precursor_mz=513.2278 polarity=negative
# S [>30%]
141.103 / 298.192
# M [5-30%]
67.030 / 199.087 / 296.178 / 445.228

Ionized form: [M+Cl]-
Neutral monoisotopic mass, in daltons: 478.2580
Formula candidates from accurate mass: C19H36ClFN8O3 (+0.2 ppm), C27H34N4O4 (+0.8 ppm), C17H35FN10O3S (-3.0 ppm), C29H41Cl2F (+3.1 ppm); 78 CHNOPSFCl formulas within 5 ppm
Elemental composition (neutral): C27H34N4O4
Functional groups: ester, amide, methoxy, benzene ring, indole, piperidine
Suggested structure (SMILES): COC(=O)c1c(C)[nH]c(C(=O)N2CCC(CC(=O)NCCc3c[nH]c4ccc(C)cc34)CC2)c1C
Instrument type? Orbitrap ID-X
Which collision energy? NCE 60%
